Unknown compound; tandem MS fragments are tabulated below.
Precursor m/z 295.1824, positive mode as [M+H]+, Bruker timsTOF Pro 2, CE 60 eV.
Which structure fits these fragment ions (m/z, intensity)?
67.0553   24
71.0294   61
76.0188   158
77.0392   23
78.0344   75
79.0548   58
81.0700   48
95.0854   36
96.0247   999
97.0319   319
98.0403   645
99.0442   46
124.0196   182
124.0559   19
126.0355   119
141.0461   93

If [M+H]+ is correct, the neutral compound is 295.1824 - 1.0073 = 294.1751 Da.
Candidates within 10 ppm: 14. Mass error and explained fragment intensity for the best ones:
C9H23FN8S +0.3 ppm, 41%
C16H23FN2O2 +2.6 ppm, 100%
C9H20F2N8O +7.9 ppm, 49%
C11H26N4O3S +8.7 ppm, 51%
C11H21F3N6 -9.7 ppm, 41%
Peak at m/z 98.0403: consistent with C5H5FN+ from C16H23FN2O2, impossible for C11H26N4O3S.
Given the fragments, C16H23FN2O2 is the most plausible formula (+2.6 ppm; RDBE 6).
Proposed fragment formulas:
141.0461 C6H6FN2O+, loss of C10H18O
126.0355 C6H5FNO+, loss of C10H19NO
124.0196 C6H3FNO+, loss of C10H21NO
98.0403 C5H5FN+, loss of C11H19NO2
96.0247 C5H3FN+, loss of C11H21NO2
Candidate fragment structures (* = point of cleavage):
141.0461 *NC(=O)c1cncc(F)c1
126.0355 *C(=O)c1cncc(F)c1
124.0196 *C(=O)c1cncc(F)c1
98.0403 *c1cncc(F)c1
Structure: C1CCCC(CC(CO)CNC(=O)c2cncc(F)c2)C1 (C16H23FN2O2).
